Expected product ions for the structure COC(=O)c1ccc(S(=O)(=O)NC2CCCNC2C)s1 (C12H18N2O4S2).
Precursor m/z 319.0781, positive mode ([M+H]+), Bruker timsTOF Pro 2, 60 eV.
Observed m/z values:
strong (>30%): 98.097
medium (5-30%): 96.081 83.073 82.066 81.070 79.054 70.066
